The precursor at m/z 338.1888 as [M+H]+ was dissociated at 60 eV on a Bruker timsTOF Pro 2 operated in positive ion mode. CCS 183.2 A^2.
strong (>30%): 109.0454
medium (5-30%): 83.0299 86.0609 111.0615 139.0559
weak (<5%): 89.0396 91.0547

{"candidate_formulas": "C19H28ClNO2 (+2.0 ppm), C15H21F2N7 (-3.3 ppm), C17H24FN3O3 (+4.0 ppm), C17H24F5N (-4.1 ppm), C10H21F2N9O2 (+8.6 ppm); 31 CHNOPSFCl formulas within 10 ppm", "formula": "C17H24FN3O3", "smiles": "COc1ccc(F)cc1CN1CCN(C(=O)C2COCCN2)CC1", "name": "3-{4-[(5-fluoro-2-methoxyphenyl)methyl]piperazine-1-carbonyl}morpholine"}
